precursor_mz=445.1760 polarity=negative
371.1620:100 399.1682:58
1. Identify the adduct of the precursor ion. [M+HCOO]-
2. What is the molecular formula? C20H25ClN6O
3. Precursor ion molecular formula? C21H26ClN6O3-
4. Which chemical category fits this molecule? Indoles and derivatives / Indoles
5. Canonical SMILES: O=C(CC1(Cn2cnnn2)CCCCC1)NCCc1c[nH]c2ccc(Cl)cc12
6. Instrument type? Orbitrap ID-X
7. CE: 20% (normalized)
